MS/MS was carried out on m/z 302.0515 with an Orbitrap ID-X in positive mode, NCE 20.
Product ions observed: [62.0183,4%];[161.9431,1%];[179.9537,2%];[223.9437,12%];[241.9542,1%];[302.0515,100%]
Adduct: [M+H]+
Formula: C15H12ClN3S
Smiles: c1ccc(Cl)c(-c2csc3ncnc(NC4CC4)c23)c1
